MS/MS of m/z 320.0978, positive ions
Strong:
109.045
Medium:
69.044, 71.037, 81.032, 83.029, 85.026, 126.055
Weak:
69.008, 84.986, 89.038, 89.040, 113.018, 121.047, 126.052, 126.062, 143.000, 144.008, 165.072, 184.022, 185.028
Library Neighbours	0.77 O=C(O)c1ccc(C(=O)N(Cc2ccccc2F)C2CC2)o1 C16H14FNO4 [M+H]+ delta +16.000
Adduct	[M+H]+
Candidate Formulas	C14H14FN5OS (+0.7 ppm), C10H17ClF3N3O3 (-1.7 ppm), C19H11F2N3 (-5.0 ppm), C11H18N3O6P (-8.8 ppm); 56 CHNOPSFCl formulas within 10 ppm
Formula	C14H14FN5OS
Groups	thioether; benzene ring; aryl fluoride
Smiles	CCC(Sc1nnc2nc(O)c(C)nn12)c1ccc(F)cc1
Name	3-{[1-(4-fluorophenyl)propyl]sulfanyl}-6-methyl-[1,2,4]triazolo[4,3-b][1,2,4]triazin-7-ol
Instrument	Bruker timsTOF Pro 2
Collision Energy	60 eV
Ccs	169.5
